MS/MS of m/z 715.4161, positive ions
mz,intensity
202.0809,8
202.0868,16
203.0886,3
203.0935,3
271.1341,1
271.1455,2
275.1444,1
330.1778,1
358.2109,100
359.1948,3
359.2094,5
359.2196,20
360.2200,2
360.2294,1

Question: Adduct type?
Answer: [2M+H]+
Question: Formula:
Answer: C20H27N3O3
Question: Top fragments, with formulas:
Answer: 358.2109 C20H28N3O3+; 202.0868 C12H12NO2+
Question: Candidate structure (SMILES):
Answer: O=C1CCCN1Cc1ccc(C(=O)N2CCC(N3CCOCC3)C2)cc1
Question: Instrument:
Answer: Bruker timsTOF Pro 2
Question: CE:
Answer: 20/40/60 eV combined
